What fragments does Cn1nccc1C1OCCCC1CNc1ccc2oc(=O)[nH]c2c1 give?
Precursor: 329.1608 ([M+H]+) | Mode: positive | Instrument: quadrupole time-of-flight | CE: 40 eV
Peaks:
Minor (<5%): 83.0613 [C4H7N2+], 120.0450 [C7H6NO+], 121.0763 [C7H9N2+], 122.0838 [C7H10N2+], 135.0322, 149.1075 [C9H13N2+]
Moderate (5-30%): 95.0609 [C5H7N2+]
Major (>30%): 163.0508 [C8H7N2O2+], 167.1182 [C9H15N2O+]
